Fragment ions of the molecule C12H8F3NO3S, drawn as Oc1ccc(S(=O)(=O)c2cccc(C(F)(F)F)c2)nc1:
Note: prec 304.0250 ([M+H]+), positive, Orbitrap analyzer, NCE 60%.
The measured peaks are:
[192.9926,5] [C7H4F3OS+]
[164.9976,8] [C6H4F3S+]
[115.0008,4]
[112.0388,100]
[111.0310,18]
[94.0283,13] [C5H4NO+]
[83.0361,32]
[76.0177,4] [C5H2N+]
[62.0181,3]
[54.0335,2]
[53.0019,3]
[51.0226,3]
[44.0129,5]
